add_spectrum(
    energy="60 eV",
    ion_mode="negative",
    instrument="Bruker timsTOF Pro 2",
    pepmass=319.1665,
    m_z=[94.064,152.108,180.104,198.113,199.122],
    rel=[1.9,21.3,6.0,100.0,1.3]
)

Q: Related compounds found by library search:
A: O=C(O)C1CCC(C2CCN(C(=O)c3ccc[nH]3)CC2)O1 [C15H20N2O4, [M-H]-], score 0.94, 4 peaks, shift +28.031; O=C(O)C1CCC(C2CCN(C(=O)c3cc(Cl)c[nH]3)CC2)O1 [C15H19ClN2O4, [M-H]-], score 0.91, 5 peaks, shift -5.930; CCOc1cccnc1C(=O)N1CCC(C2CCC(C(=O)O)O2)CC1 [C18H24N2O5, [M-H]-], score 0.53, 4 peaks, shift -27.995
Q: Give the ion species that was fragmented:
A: [M-H]-
Q: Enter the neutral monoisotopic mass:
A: 320.1736
Q: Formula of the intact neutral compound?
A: C17H24N2O4
Q: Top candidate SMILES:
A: Cc1cc(C)c(C(=O)N2CCC(C3CCC(C(=O)O)O3)CC2)[nH]1
Q: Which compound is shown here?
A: (2R,5S)-5-[1-(3,5-dimethyl-1H-pyrrole-2-carbonyl)piperidin-4-yl]oxolane-2-carboxylic acid
